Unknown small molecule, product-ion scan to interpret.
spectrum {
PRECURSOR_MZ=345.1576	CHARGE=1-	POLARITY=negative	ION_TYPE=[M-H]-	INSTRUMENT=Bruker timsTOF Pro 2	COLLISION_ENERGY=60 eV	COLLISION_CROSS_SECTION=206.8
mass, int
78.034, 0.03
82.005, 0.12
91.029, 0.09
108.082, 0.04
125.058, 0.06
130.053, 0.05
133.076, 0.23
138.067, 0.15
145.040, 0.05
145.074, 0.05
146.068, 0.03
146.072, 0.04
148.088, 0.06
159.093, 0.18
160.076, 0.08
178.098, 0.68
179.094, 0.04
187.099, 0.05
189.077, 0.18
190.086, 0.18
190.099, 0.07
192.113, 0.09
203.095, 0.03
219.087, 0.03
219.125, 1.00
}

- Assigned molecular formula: C17H22N4O4
- Structure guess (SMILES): COCc1n[nH]c(C2CN(C(=O)c3ccc(OC)o3)CC2C2CC2)n1
